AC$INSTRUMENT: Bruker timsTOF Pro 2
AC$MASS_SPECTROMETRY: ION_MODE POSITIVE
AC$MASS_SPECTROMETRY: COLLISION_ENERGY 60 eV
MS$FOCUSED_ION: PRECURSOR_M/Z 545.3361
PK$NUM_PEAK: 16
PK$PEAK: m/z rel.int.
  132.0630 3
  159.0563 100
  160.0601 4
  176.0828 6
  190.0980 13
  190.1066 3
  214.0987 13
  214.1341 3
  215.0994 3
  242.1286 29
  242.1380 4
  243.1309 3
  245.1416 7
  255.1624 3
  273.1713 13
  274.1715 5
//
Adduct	[2M+H]+
Formula	C15H20N4O
Fragments	242.1286 C14H16N3O+, 214.0987 C12H12N3O+, 159.0563 C9H7N2O+
Groups	amide; primary amine; pyridine; imidazole
Name	N-[1-(aminomethyl)cyclobutyl]-N,2-dimethylimidazo[1,2-a]pyridine-7-carboxamide
Smiles	Cc1cn2ccc(C(=O)N(C)C3(CN)CCC3)cc2n1
